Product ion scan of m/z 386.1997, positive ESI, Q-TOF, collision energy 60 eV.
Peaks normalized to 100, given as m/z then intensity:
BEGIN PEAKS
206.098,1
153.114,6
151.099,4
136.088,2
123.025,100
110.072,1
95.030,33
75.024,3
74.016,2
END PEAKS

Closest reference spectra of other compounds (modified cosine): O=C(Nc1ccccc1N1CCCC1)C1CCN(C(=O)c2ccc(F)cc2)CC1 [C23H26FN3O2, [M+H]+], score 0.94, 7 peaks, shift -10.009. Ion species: [M+H]+. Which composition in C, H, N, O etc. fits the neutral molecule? C20H24FN5O2. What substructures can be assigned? amide; benzene ring; piperidine; aryl fluoride. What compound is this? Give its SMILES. O=C(c1ccc(F)cc1)N1CCCC(C(=O)N2CCC(c3nnc[nH]3)CC2)C1.
